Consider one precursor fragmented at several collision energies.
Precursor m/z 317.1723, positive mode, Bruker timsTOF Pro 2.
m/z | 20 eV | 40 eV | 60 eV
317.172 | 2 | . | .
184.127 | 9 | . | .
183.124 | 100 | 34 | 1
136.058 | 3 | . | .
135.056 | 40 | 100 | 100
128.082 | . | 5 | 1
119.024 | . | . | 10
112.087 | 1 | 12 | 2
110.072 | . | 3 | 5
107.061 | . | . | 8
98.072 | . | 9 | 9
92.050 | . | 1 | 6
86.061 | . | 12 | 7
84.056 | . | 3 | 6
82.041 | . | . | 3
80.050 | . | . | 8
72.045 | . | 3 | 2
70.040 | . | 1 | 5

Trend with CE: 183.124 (C8H15N4O+) dominant early, 135.056 (C7H7N2O+) dominant late.
{"adduct": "[M+H]+", "formula": "C15H20N6O2", "name": "2-(4-ethyl-4H-1,2,4-triazol-3-yl)-N-(5-methylpyridin-3-yl)morpholine-4-carboxamide", "smiles": "CCn1cnnc1C1CN(C(=O)Nc2cncc(C)c2)CCO1"}
